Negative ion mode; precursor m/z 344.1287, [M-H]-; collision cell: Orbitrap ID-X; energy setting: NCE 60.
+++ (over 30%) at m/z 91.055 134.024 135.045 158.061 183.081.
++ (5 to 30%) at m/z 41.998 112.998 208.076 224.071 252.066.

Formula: C22H19NO3
Smiles: O(C(=O)c1cccc(C)c1)c1cccc(NC(=O)c2cccc(C)c2)c1
